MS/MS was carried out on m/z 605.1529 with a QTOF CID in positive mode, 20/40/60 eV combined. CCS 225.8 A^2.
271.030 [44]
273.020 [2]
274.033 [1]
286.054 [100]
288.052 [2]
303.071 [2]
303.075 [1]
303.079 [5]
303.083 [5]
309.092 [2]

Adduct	[2M+H]+
Neutral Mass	302.0725
Formula	C15H14N2O3S
Fragments	286.054 C15H12NO3S+
Smiles	CS(=O)c1ccc(C(=O)Nc2ccccc2C(N)=O)cc1
